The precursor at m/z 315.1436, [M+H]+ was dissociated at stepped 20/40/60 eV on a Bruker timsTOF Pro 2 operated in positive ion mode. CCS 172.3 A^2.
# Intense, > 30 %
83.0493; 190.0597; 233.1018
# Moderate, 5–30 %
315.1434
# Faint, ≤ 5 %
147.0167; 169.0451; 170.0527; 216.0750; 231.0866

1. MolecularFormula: C14H17F3N4O
2. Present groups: amide; aniline nitrogen; piperazine; pyrimidine; trifluoromethyl
3. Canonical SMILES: CC1CC1C(=O)N1CCN(c2nccc(C(F)(F)F)n2)CC1
